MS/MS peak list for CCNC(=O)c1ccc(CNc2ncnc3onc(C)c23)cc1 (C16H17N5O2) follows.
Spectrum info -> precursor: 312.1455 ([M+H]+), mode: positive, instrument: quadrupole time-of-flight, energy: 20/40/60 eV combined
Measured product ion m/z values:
mz: 77.0396 106.0658 107.0248 151.0623 162.0919
INTENSITY: 0.03 1.00 0.03 0.07 0.38
assignment: [C6H5+] [C7H8N+] - [C6H7N4O+] [C10H12NO+]
